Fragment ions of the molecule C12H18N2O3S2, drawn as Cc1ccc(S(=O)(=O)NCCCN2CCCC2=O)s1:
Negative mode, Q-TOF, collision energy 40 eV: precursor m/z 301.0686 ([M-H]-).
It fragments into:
Mass RelativeIntensity label
301.069 123 C12H17N2O3S2-
203.046 26
160.972 54 C5H5O2S2-
97.012 999 C5H5S-
96.005 52 C5H4S-
77.965 361 NO2S-
64.970 122 HO2S-
63.962 36 O2S-
CCS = 170.7
